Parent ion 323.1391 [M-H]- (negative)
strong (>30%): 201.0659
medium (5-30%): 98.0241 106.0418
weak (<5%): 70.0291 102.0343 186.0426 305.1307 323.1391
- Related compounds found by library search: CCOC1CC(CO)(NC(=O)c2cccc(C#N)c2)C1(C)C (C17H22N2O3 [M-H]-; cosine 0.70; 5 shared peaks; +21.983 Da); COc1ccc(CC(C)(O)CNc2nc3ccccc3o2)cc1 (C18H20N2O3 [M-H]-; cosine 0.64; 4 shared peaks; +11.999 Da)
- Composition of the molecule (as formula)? C19H20N2O3
- Which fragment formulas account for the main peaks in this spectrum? 201.0659 C11H9N2O2-; 106.0418 C7H6O-; 102.0343 C7H4N-; 98.0241 C4H4NO2-
- Predicted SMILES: COc1ccc(CC(C)(O)CNC(=O)c2cccc(C#N)c2)cc1
- Instrument: Orbitrap ID-X
- Energy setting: NCE 30%
